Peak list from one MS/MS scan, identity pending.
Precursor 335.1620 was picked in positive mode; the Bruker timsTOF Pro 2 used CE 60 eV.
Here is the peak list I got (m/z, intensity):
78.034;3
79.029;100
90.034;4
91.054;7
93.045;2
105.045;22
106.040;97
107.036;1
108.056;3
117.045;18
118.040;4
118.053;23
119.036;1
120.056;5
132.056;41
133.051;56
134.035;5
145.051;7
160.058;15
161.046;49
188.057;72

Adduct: [M+H]+
Formula: C18H18N6O
Smiles: CC1CN(C(=O)Nc2cnn(-c3ncccn3)c2)C1c1ccccc1
